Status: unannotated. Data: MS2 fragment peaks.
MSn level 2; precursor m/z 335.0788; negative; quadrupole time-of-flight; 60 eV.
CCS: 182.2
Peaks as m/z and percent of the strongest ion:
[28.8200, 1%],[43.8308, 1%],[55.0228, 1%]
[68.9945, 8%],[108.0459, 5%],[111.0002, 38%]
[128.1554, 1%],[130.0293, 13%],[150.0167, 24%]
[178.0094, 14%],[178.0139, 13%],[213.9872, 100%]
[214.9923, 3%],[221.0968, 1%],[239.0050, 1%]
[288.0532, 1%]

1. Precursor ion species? [M-H]-
2. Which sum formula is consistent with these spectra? C14H16ClF3N2O2
3. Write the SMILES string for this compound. FC(F)(F)C(NC(=O)N1CCCC1CO)c1ccc(Cl)cc1
